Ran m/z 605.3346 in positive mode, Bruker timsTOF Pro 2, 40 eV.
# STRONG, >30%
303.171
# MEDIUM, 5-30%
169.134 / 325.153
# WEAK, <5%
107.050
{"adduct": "[2M+H]+", "neutral_mass": "302.1630", "formula": "C17H22N2O3", "fragments": "303.171 C17H23N2O3+, 169.134 C9H17N2O+", "smiles": "O=C(Cc1ccc(O)cc1)N1CCC(N2CCCC2=O)CC1", "name": "1-{1-[2-(4-hydroxyphenyl)acetyl]piperidin-4-yl}pyrrolidin-2-one"}
